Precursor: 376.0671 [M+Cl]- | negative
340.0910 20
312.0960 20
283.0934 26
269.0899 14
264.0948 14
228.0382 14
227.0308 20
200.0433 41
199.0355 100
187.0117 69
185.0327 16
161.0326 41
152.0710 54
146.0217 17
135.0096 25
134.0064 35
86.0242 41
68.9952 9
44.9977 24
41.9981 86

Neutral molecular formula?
C15H14F3N3O3
Which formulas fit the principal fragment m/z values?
340.0910 C15H13F3N3O3-; 312.0960 C14H13F3N3O2-; 264.0948 C13H12F2N3O-; 161.0326 C6H4F3N2-; 152.0710 C8H10NO2-; 146.0217 C6H3F3N-; 68.9952 CF3-; 41.9981 CNO-
Total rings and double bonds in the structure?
9
Please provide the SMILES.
O=C(Nc1ccc(C(F)(F)F)nc1)c1coc(C2CCOCC2)n1
Instrument:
Orbitrap ID-X
CE:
NCE 60%
